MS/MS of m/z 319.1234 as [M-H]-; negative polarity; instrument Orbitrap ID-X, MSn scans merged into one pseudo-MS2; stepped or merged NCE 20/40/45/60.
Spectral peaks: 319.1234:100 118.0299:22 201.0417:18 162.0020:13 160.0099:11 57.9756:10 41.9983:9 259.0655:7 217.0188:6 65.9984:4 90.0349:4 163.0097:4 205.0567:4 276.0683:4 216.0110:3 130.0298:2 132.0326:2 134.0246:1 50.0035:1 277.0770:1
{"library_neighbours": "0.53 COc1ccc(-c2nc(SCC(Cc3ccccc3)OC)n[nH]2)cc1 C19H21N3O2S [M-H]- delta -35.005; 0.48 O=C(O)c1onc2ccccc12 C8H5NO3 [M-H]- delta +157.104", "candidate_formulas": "C15H20N4O2S (-0.1 ppm), C14H24O6S (+4.1 ppm), C8H23ClFN6O2P (+4.4 ppm), C17H21ClN2O2 (+4.8 ppm); 23 CHNOPSFCl formulas within 5 ppm", "formula": "C15H20N4O2S", "fragments": "276.0683 C12H12N4O2S-, 259.0655 C12H11N4OS-, 217.0188 C9H5N4OS-, 216.0110 C9H4N4OS-, 201.0417 C9H5N4O2-, 90.0349 C6H4N-, 41.9983 CNO-", "smiles": "CCCSc1n[nH]c(=O)nc1Nc1ccccc1OC(C)C", "name": "5-(2-isopropoxyanilino)-6-(propylsulfanyl)-1,2,4-triazin-3(2H)-one"}
